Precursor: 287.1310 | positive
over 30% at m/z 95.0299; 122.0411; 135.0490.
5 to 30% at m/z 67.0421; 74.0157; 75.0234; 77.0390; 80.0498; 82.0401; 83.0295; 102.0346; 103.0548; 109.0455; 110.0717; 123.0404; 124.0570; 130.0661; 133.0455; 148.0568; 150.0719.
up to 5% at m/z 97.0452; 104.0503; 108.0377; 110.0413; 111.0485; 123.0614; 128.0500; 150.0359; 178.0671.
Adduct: [M+H]+
Formula: C15H15FN4O
Fragments: 135.0490 C8H6FN+; 122.0411 C7H5FN+; 109.0455 C7H6F+; 95.0299 C6H4F+; 77.0390 C6H5+
Rdbe: 10
Groups: lactam; benzene ring; aryl fluoride
Smiles: O=C1C(n2cc(C3CC3)nn2)CCN1c1ccccc1F
Instrument: Bruker timsTOF Pro 2
Collision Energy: 60 eV
Ccs: 168.4
